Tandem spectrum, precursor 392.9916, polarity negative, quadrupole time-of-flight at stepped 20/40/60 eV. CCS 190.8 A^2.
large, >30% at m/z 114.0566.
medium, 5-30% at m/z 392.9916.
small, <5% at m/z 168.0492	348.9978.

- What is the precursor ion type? [M-H]-
- What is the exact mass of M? 393.9987
- Ion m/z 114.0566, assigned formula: C5H8NO2-
- Precursor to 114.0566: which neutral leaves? C11H6BrNOS
- Elemental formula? C16H15BrN2O3S
- In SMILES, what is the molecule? c1ccc(-c2nc(CC(=O)N3CCCC3C(=O)O)cs2)cc1Br
